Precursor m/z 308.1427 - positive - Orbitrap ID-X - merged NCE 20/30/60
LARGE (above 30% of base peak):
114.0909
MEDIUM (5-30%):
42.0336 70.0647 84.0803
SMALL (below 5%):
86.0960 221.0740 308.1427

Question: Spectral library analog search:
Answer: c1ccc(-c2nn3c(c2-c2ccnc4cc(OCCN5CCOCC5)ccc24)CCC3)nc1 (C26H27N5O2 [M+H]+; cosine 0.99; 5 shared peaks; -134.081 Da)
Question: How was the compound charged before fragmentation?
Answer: [M+H]+
Question: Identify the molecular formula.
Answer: C15H21N3O2S
Question: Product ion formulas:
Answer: 114.0909 C6H12NO+; 84.0803 C5H10N+; 70.0647 C4H8N+
Question: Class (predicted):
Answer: Organoheterocyclic compounds > Benzimidazoles
Question: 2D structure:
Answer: C1COCCN1CCSc1nc2ccc(OCC)cc2[nH]1
Question: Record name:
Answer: Fabomotizole
